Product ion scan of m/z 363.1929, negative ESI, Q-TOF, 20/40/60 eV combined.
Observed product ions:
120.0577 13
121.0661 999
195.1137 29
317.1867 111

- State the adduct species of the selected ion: [M+HCOO]-
- Assigned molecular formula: C18H26N2O3
- From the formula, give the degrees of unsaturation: 7
- State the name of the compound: N-[2-(3,5-dimethylphenoxy)ethyl]-3-[(2-methylcyclopropyl)formamido]propanamide
- Compound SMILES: c1(OCCNC(=O)CCNC(=O)C2CC2C)cc(C)cc(C)c1
